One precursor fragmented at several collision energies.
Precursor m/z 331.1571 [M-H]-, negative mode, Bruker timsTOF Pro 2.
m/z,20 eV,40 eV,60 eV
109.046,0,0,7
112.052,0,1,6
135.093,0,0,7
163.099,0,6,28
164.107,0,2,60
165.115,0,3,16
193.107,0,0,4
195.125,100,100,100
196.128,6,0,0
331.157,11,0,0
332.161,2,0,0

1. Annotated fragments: 195.125 C9H15N4O-; 165.115 C8H13N4-; 163.099 C8H11N4-
2. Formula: C17H21FN4O2
3. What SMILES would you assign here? COCc1n[nH]c(C2CCCCN2C(=O)Cc2ccccc2F)n1
4. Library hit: 2-(2-fluorophenyl)-1-{2-[3-(methoxymethyl)-1H-1,2,4-triazol-5-yl]piperidin-1-yl}ethan-1-one
